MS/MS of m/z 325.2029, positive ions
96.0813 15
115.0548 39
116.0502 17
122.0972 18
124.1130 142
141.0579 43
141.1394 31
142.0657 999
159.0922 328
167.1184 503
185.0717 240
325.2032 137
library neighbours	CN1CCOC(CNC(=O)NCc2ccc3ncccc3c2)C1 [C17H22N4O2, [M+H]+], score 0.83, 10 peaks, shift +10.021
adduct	[M+H]+
formula	C19H24N4O
fragments	185.0717 C11H9N2O+, 167.1184 C9H15N2O+, 159.0922 C10H11N2+, 142.0657 C10H8N+, 124.1130 C8H14N+
smiles	O=C(NCc1cccc2cccnc12)NC1CCN(C2CC2)CC1
name	1-(1-cyclopropylpiperidin-4-yl)-3-[(quinolin-8-yl)methyl]urea
instrument	Bruker timsTOF Pro 2
collision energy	20/40/60 eV combined
ccs	178.0
